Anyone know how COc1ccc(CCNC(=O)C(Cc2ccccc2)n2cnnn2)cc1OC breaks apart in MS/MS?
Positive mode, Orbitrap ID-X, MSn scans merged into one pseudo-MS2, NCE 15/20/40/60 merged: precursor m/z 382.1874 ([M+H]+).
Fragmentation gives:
77.0385 11 C6H5+
79.0542 14 C6H7+
91.0542 20 C7H7+
95.0491 8 C6H7O+
103.0542 10 C8H7+
105.0699 13 C8H9+
107.0491 11 C7H7O+
119.0492 9 C8H7O+
120.0808 6 C8H10N+
121.0648 10 C8H9O+
128.0494 10 C9H6N+
133.0649 6 C9H9O+
134.0727 12 C9H10O+
135.0441 13 C8H7O2+
145.0761 17
150.0676 29 C9H10O2+
165.0911 100 C10H13O2+
208.0969 14 C11H14NO3+
326.1866 9
354.1814 9
